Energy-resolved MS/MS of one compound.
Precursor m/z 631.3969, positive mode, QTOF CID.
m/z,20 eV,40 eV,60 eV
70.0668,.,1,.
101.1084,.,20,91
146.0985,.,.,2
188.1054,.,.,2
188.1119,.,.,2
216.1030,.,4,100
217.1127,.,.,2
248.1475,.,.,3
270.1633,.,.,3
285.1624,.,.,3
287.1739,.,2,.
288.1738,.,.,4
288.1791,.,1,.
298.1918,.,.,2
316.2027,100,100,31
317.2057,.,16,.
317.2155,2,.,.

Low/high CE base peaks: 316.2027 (C18H26N3O2+) / 216.1030 (C13H14NO2+).
Adduct	[2M+H]+
Fragments	316.2027 C18H26N3O2+; 216.1030 C13H14NO2+; 101.1084 C5H13N2+
Formula	C18H25N3O2
Name	1-(3,4-dimethylphenyl)-N-methyl-2-oxo-N-(pyrrolidin-3-yl)pyrrolidine-3-carboxamide
Smiles	Cc1ccc(N2CCC(C(=O)N(C)C3CCNC3)C2=O)cc1C
